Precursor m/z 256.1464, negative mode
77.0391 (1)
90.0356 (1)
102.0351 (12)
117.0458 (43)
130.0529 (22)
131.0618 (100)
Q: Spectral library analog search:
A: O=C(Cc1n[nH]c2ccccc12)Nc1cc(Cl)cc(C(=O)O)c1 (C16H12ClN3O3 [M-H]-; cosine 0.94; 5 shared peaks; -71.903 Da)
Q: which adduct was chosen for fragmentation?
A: [M-H]-
Q: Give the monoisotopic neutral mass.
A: 257.1528
Q: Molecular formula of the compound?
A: C15H19N3O
Q: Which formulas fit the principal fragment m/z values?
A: 131.0618 C8H7N2-, 130.0529 C8H6N2-, 117.0458 C7H5N2-, 102.0351 C7H4N-
Q: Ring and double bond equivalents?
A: 8
Q: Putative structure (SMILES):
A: C(=O)(Cc1n[nH]c2ccccc12)NC1CCCCC1
Q: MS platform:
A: Bruker timsTOF Pro 2
Q: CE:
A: 60 eV
Q: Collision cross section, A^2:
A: 166.3
